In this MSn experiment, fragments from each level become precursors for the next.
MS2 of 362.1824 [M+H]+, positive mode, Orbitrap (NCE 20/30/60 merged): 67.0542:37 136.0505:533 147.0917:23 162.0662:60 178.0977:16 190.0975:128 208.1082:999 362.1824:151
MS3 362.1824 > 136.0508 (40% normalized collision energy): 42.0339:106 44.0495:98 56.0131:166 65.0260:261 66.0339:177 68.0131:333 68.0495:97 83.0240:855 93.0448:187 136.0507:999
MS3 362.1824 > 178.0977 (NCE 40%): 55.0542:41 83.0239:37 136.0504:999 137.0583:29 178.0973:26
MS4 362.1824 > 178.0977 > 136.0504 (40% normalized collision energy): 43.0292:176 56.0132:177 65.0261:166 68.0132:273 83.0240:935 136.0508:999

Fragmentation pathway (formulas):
C17H24N5O4+ -(C11H18N2O3)-> C6H6N3O+
C17H24N5O4+ -(C8H12N2O3)-> C9H12N3O+ -(C3H6)-> C6H6N3O+
Q: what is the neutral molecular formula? C17H23N5O4. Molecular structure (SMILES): CC(C)c1cc(NC(=O)C(=O)Nc2cc(C3CCCOC3)nn2C)no1.
